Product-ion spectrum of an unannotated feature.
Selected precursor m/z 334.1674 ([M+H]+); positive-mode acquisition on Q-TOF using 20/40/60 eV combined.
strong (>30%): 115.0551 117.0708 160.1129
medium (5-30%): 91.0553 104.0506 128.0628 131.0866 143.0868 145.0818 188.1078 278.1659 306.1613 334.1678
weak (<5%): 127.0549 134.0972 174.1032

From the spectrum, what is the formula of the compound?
C19H19N5O
Which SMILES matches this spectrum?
CC(C(=O)NCC1Cc2ccccc21)n1nnc(-c2ccccc2)n1
